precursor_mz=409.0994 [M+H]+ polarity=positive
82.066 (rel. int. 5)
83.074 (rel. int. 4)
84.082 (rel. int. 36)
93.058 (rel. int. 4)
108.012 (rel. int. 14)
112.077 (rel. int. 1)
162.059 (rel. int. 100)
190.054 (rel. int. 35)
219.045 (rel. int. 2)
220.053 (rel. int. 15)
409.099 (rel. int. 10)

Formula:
C19H21ClN2O4S
Peak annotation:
190.054 C7H12NO3S+, 162.059 C6H12NO2S+, 84.082 C5H10N+
Any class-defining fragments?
84.082 = tetrahydropyridinium (piperidine type)
Deduced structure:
C1CC(C(=O)Nc2ccc(Oc3ccccc3Cl)cc2)CCN1S(C)(=O)=O
Which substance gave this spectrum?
N-[4-(2-chlorophenoxy)phenyl]-1-methanesulfonylpiperidine-4-carboxamide
Instrument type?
Bruker timsTOF Pro 2
Energy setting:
stepped 20/40/60 eV
Collision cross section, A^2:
197.2
